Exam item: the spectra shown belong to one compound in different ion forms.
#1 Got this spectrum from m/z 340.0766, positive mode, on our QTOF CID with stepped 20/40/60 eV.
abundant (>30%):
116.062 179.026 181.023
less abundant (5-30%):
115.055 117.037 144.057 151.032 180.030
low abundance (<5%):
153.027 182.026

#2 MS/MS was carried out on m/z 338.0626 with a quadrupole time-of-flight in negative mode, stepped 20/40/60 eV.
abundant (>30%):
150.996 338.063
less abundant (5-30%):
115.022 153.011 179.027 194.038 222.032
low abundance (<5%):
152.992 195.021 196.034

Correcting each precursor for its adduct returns 339.0693 from 340.0766 as [M+H]+, 339.0699 from 338.0626 as [M-H]-.
So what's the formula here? C16H18ClNO3S. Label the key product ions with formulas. from the [M+H]+ precursor, 179.026 C10H8ClO+; 151.032 C9H8Cl+; 117.037 C5H9OS+; 116.062 C9H8+; 115.055 C9H7+. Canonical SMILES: CC(NC(=O)C1(O)CCSCC1)c1cc2cc(Cl)ccc2o1. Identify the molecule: N-[1-(5-chloro-1-benzofuran-2-yl)ethyl]-4-hydroxythiane-4-carboxamide.
